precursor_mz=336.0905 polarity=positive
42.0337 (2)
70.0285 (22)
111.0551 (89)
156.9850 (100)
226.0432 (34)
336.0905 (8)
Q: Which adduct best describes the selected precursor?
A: [M+H]+
Q: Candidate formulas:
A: C10H16F3NO8 (+1.3 ppm), C16H15ClFN3O2 (-1.4 ppm), C11H12F3N5O4 (-2.7 ppm), C18H19Cl2NO (-3.4 ppm), C11H18ClN5O3S (+4.0 ppm); 38 CHNOPSFCl formulas within 5 ppm
Q: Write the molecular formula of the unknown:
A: C16H15ClFN3O2
Q: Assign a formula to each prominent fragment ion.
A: 226.0432 C11H10ClFNO+; 156.9850 C7H3ClFO+; 111.0551 C5H7N2O+; 70.0285 C3H4NO+
Q: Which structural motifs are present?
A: amide, benzene ring, pyrrolidine, pyrimidine, aryl fluoride, aryl chloride
Q: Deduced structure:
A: Cc1nccc(OC2CCN(C(=O)c3c(F)cccc3Cl)C2)n1
Q: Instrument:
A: Orbitrap ID-X
Q: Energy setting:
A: merged NCE 20/30/60
